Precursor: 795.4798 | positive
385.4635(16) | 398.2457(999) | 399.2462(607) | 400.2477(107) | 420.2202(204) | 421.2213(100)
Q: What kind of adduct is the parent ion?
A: [2M+H]+
Q: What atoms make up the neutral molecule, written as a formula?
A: C23H31N3O3
Q: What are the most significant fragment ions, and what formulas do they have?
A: 398.2457 C23H32N3O3+
Q: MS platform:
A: Bruker timsTOF Pro 2
Q: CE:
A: 20/40/60 eV combined
Q: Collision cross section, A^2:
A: 281.7
